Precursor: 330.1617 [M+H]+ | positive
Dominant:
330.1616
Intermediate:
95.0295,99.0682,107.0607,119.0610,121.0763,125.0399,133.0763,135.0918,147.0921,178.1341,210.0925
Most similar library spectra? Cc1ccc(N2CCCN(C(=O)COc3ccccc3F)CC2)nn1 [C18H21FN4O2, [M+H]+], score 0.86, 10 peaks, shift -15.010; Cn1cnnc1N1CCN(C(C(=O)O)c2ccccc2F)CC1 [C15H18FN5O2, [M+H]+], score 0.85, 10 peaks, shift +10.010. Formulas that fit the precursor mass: C18H20FN3O2 (+1.4 ppm), C15H21F2N3O3 (-2.0 ppm), C10H19N9O4 (-4.8 ppm), C13H26F2NO4P (-7.1 ppm); 39 CHNOPSFCl formulas within 10 ppm. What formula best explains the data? C18H20FN3O2. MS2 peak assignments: 210.0925 C11H13FNO2+; 147.0921 C9H11N2+; 135.0918 C8H11N2+; 133.0763 C8H9N2+; 125.0399 C7H6FO+; 121.0763 C7H9N2+; 107.0607 C6H7N2+; 99.0682 C5H9NO+. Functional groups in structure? amide, benzene ring, pyridine, aryl fluoride. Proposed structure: O=C(COc1cccc(F)c1)N1CCCN(c2ccccn2)CC1. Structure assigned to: 2-(3-fluorophenoxy)-1-[4-(pyridin-2-yl)-1,4-diazepan-1-yl]ethan-1-one. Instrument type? Bruker timsTOF Pro 2. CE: stepped 20/40/60 eV. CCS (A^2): 166.7.
